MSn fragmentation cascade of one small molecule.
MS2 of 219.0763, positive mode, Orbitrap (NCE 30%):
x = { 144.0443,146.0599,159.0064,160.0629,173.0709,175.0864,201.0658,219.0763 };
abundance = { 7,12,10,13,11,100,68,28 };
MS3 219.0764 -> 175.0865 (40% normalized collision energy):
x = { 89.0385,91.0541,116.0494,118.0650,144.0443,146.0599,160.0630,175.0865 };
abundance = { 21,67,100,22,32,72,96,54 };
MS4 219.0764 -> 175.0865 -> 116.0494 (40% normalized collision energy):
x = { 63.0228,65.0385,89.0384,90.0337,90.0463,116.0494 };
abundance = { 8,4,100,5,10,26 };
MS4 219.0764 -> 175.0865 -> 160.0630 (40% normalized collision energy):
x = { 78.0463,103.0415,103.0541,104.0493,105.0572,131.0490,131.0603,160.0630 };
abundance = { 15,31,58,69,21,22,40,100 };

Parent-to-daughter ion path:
C11H11N2O3+ -(CO2)-> C10H11N2O+ -(C2H5NO)-> C8H6N+
C11H11N2O3+ -(CO2)-> C10H11N2O+ -(CH3)-> C9H8N2O+
{"adduct": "[M+H]+", "formula": "C11H10N2O3", "smiles": "Cn1nc(CC(=O)O)c2ccccc2c1=O"}
